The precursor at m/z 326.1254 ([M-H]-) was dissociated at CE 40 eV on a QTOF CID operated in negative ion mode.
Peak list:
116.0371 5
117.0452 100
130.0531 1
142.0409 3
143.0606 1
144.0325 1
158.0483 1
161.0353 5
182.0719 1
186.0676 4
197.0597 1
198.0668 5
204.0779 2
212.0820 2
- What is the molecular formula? C16H17N5O3
- Which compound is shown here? (2R,3S)-2-methyl-3-(3-methyl-1,2,4-oxadiazol-5-yl)-4-{1H-pyrrolo[3,2-c]pyridine-2-carbonyl}morpholine
- Output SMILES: Cc1noc(C2C(C)OCCN2C(=O)c2cc3cnccc3[nH]2)n1
